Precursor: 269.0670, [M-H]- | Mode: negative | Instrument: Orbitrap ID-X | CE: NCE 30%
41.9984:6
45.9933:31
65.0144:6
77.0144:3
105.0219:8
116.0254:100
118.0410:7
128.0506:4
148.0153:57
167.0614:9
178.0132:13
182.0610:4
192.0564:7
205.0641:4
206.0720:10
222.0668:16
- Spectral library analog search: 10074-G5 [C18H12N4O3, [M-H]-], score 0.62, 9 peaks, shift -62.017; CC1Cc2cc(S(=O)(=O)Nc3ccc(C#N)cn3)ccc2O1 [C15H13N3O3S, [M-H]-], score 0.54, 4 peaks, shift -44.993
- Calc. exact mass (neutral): 270.0753
- Which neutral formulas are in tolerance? C8H19ClN4S2 (+1.1 ppm), C10H14ClF3N2O (-1.5 ppm), C13H10N4O3 (-3.8 ppm), C12H18Cl2F2 (-4.0 ppm), C7H15ClN4O5 (+4.4 ppm); 15 CHNOPSFCl formulas within 5 ppm
- So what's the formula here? C13H10N4O3
- Compute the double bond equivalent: 11
- Contained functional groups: aniline nitrogen; nitro; benzene ring
- SMILES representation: [N+](=O)([O-])c1ccc(NCc2ccccc2)c2nonc12
